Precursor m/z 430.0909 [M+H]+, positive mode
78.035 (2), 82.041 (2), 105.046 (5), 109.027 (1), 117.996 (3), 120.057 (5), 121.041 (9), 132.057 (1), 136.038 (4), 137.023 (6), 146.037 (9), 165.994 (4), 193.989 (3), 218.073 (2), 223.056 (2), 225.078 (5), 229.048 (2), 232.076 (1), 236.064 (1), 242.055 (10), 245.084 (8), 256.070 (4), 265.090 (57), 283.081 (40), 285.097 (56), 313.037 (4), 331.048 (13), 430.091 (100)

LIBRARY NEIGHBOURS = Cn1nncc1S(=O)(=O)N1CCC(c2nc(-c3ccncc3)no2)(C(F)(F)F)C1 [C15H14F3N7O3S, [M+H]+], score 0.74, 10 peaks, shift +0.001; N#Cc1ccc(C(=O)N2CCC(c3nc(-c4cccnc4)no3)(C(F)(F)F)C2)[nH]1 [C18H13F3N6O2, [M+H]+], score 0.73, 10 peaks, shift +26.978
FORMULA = C15H14F3N7O3S
FRAGMENTS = 331.048 C12H10F3N4O2S+, 285.097 C12H12F3N4O+, 283.081 C12H10F3N4O+, 256.070 C11H9F3N3O+, 242.055 C10H7F3N3O+
SMILES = Cn1nncc1S(=O)(=O)N1CCC(c2nc(-c3cccnc3)no2)(C(F)(F)F)C1
INSTRUMENT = Bruker timsTOF Pro 2
COLLISION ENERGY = stepped 20/40/60 eV
CCS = 183.7
